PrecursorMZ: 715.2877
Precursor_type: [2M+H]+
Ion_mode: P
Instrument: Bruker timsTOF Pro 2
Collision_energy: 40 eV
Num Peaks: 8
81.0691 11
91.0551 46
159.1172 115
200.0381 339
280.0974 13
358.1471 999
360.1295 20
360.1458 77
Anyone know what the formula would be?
C20H23NO3S
Can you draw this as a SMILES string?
CS(=O)(=O)c1cccc(C(=O)NCC2(c3ccccc3)CCCC2)c1
